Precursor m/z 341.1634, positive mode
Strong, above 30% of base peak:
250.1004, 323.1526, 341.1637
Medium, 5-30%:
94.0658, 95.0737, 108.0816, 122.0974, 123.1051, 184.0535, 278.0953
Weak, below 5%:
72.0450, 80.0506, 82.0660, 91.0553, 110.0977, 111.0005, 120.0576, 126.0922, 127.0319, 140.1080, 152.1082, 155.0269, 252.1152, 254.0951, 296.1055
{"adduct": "[M+H]+", "neutral_mass": "340.1554", "formula": "C17H25ClN2O3", "smiles": "CN(C)C(=O)CC1(O)CCCN(CCOc2ccc(Cl)cc2)C1", "name": "2-{1-[2-(4-chlorophenoxy)ethyl]-3-hydroxypiperidin-3-yl}-N,N-dimethylacetamide", "instrument": "Bruker timsTOF Pro 2", "collision_energy": "stepped 20/40/60 eV", "ccs": "183.4"}
